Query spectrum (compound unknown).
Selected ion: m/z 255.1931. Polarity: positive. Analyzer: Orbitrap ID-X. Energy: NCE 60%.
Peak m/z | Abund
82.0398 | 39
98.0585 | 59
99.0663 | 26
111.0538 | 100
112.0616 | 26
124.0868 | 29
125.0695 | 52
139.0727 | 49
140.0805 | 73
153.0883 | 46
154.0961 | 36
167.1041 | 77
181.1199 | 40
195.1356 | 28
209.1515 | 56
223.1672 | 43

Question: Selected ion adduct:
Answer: [M+H]+
Question: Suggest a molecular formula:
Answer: C11H22N6O
Question: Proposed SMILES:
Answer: CCCNc1nc(NCCC)nc(N(C)OC)n1
